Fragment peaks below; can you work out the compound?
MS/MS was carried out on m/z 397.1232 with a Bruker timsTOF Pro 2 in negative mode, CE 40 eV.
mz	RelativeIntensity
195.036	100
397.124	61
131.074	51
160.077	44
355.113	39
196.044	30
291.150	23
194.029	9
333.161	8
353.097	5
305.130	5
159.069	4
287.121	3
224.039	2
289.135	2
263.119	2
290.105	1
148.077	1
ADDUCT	[M-H]-
FORMULA	C21H22N2O4S
SMILES	CC(=O)N1CCCc2ccc(S(=O)(=O)Nc3ccc4oc(C)c(C)c4c3)cc21
NAME	1-acetyl-N-(2,3-dimethyl-1-benzofuran-5-yl)-1,2,3,4-tetrahydroquinoline-7-sulfonamide
